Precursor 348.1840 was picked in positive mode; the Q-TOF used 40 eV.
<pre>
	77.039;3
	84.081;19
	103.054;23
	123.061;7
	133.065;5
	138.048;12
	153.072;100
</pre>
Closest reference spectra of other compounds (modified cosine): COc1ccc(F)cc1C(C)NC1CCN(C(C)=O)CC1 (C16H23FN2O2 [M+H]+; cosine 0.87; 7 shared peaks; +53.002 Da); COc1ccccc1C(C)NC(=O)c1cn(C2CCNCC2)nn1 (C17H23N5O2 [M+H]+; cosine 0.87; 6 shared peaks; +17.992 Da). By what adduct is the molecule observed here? [M+H]+. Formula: C17H22FN5O2. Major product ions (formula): 153.072 C9H10FO+; 133.065 C9H9O+; 123.061 C8H8F+; 103.054 C8H7+; 84.081 C5H10N+. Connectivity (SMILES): COc1cccc(F)c1C(C)NC(=O)c1cn(C2CCNCC2)nn1.
